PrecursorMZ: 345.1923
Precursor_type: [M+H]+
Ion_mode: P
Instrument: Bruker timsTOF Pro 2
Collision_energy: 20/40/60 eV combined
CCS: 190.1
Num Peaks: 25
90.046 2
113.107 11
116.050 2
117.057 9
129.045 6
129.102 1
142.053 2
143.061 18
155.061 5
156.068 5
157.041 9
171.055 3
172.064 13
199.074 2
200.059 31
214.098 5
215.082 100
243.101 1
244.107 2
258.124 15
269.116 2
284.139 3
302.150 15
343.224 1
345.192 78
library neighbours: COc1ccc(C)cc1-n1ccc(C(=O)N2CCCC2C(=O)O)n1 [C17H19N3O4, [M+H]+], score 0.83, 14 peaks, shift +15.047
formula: C18H24N4O3
fragments: 215.082 C12H11N2O2+, 200.059 C11H8N2O2+, 143.061 C9H7N2+
smiles: COc1ccc(C)cc1-n1ccc(C(=O)N2CCN(CCO)CC2)n1
